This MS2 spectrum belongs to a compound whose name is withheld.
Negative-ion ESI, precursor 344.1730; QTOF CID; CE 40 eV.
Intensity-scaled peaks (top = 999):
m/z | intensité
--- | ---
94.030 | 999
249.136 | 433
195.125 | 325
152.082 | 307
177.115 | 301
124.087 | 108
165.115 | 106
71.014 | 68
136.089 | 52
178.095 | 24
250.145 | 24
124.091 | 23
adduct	[M-H]-
formula	C17H23N5O3
smiles	CC(C)c1n[nH]c(C2CN(C(=O)CCn3ccccc3=O)CCO2)n1
